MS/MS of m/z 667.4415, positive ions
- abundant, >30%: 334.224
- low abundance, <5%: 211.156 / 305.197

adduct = [2M+H]+
formula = C17H27N5O2
fragments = 334.224 C17H28N5O2+, 211.156 C10H19N4O+
smiles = Cn1c(CC2CCCCC2NC(=O)C=C2CCNCC2)n[nH]c1=O
instrument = Bruker timsTOF Pro 2
collision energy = 40 eV
ccs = 259.6
